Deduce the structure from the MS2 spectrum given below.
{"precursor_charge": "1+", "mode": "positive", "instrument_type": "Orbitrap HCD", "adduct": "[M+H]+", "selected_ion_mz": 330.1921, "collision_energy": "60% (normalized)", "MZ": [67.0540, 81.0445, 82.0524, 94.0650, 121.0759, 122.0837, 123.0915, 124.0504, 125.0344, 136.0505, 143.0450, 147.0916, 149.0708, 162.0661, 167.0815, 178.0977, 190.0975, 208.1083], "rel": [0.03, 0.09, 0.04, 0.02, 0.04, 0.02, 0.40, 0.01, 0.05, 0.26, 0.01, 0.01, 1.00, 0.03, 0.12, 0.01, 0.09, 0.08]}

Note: [M+H]+ assumed; M = 330.1921 - 1.0073 = 329.1848 Da.
Against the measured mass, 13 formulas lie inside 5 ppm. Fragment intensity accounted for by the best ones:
C14H27ClF3N3 +0.8 ppm, 43%
C17H23N5O2 -1.1 ppm, 99%
C12H24ClN9 +1.5 ppm, 89%
C11H29Cl2N7 -4.0 ppm, 56%
C14H24FN5O3 -4.5 ppm, 95%
Chosen: C17H23N5O2. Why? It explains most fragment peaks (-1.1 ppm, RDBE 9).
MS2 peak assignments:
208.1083 C10H14N3O2+, loss of C7H10N2
190.0975 C10H12N3O+, loss of C7H12N2O
149.0708 C8H9N2O+, loss of C9H15N3O
136.0505 C6H6N3O+, loss of C11H18N2O
123.0915 C7H11N2+, loss of C10H13N3O2
121.0759 C7H9N2+, loss of C10H15N3O2
82.0524 C4H6N2+, loss of C13H18N3O2
81.0445 C4H5N2+, loss of C13H19N3O2
Substructures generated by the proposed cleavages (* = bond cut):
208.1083 *C(=O)Nc1cc(C2CCCOC2)nn1C
149.0708 *C(=O)c1cnc2n1CCCC2
123.0915 *c1cnc2n1CCCC2
121.0759 *c1cnc2n1CCCC2
The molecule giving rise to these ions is Cn1nc(C2CCCOC2)cc1NC(=O)c1cnc2n1CCCC2 (C17H23N5O2).
